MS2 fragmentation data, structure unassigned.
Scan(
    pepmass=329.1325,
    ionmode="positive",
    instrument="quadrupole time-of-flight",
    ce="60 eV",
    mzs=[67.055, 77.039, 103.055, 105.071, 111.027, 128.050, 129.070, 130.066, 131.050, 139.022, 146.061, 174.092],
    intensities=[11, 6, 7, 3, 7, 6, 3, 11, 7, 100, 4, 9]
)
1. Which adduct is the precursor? [M+H]+
2. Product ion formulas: 174.092 C11H12NO+, 139.022 C7H7OS+, 131.050 C9H7O+, 130.066 C9H8N+, 128.050 C9H6N+, 111.027 C6H7S+, 103.055 C8H7+, 77.039 C6H5+
3. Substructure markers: 77.039 = phenyl
4. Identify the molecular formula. C18H20N2O2S
5. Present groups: amide; lactam; benzene ring; thiophene
6. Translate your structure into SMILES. Cc1cc(C(=O)NCCN2CCc3ccccc3C2=O)sc1C
